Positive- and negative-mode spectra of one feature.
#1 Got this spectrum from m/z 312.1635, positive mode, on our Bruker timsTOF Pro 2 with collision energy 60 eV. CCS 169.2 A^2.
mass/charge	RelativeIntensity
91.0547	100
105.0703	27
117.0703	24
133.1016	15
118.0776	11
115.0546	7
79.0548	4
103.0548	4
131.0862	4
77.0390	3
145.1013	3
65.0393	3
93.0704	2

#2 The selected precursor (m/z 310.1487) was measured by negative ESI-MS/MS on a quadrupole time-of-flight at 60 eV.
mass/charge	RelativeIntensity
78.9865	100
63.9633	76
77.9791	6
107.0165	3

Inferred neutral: 311.1562 from 312.1635 as [M+H]+, 311.1560 from 310.1487 as [M-H]-
Formula:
C16H25NO3S
Q: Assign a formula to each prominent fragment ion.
from the [M+H]+ precursor, 133.1016 C10H13+, 118.0776 C9H10+, 117.0703 C9H9+, 105.0703 C8H9+, 91.0547 C7H7+
Structure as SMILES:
CCS(=O)(=O)CC(=O)NCCCc1ccc(C(C)C)cc1
